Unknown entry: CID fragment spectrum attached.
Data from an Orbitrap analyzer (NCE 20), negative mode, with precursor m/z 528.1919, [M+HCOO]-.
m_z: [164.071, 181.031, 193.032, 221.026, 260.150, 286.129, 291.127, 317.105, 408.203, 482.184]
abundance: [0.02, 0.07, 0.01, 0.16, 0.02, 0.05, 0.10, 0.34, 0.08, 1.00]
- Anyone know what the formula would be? C24H29N5O4S
- State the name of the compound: ETHYL 4-[2-({6-[4-(CYCLOPROPYLCARBAMOYL)PIPERIDIN-1-YL]PYRIMIDIN-4-YL}SULFANYL)ACETAMIDO]BENZOATE
- SMILES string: CCOC(=O)c1ccc(NC(=O)CSc2cc(N3CCC(C(=O)NC4CC4)CC3)ncn2)cc1
